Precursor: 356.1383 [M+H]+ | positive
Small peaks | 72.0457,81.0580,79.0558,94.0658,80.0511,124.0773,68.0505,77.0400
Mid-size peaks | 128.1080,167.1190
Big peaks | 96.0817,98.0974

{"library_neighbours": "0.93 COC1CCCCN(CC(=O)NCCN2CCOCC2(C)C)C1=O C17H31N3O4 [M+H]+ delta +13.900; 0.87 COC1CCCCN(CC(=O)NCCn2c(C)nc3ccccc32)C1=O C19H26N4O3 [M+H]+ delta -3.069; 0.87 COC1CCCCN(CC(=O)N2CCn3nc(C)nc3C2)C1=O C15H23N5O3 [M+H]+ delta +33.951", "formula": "C16H22ClN3O4", "smiles": "C1CCCN(CC(=O)NCCOc2ncccc2Cl)C(=O)C1OC", "instrument": "Bruker timsTOF Pro 2", "collision_energy": "60 eV", "ccs": "174.4"}
